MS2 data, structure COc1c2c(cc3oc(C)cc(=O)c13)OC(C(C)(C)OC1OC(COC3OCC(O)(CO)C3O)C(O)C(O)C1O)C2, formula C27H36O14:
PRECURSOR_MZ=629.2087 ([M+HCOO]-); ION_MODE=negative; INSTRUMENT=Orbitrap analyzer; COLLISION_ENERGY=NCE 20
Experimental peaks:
peak_mz <- c(89.024, 101.024, 131.035, 149.045, 161.045, 191.056, 271.097, 293.087, 311.096, 583.203)
rel <- c(21.8, 16.9, 11.2, 57.7, 7.5, 8.6, 41.5, 17.6, 6.8, 100.0)
annotation <- c("C3H5O3-", "C4H5O3-", "C5H7O4-", "C5H9O5-", "C6H9O5-", "C7H11O6-", "C16H15O4-", "C11H17O9-", "C11H19O10-", "C27H35O14-")
